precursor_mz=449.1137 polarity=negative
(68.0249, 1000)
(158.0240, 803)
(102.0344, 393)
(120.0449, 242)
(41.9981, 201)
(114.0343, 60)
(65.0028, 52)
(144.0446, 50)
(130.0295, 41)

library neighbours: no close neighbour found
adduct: [M+Cl]-
candidate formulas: C22H18N6O3 (+0.6 ppm), C17H19ClN10O (+2.7 ppm), C27H20F2O2 (+2.8 ppm), C21H22N2O7 (+3.9 ppm); 89 CHNOPSFCl formulas within 5 ppm
formula: C22H18N6O3
diagnostic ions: 41.9981 = cyanate
smiles: Cc1noc2nc(-c3ccco3)cc(C(=O)NCc3ccccc3Cn3cncn3)c12
instrument: Orbitrap ID-X
collision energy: NCE 60
